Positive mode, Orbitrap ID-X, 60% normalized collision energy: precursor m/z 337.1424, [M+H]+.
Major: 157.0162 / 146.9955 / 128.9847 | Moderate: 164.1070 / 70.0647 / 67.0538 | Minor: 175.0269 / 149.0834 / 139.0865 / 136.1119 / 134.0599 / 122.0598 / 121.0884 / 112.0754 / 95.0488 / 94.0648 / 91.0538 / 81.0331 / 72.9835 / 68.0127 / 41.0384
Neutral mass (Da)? 336.1353. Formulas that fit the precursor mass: C16H21ClN4O2 (-0.5 ppm), C11H24ClF3N4S (-3.3 ppm), C15H25ClO6 (+3.4 ppm), C9H18ClFN10O (+4.1 ppm); 31 CHNOPSFCl formulas within 5 ppm. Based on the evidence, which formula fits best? C16H21ClN4O2. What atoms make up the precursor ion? C16H22ClN4O2+. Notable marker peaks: 70.0647 = pyrrolinium (proline/pyrrolidine immonium). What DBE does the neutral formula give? 8. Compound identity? 5-[1-(4-CHLORO-1-ETHYL-1H-PYRAZOLE-5-CARBONYL)PYRROLIDIN-2-YL]-3-(PROPAN-2-YL)-1,2-OXAZOLE. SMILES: CCn1ncc(Cl)c1C(=O)N1CCCC1c1cc(C(C)C)no1.
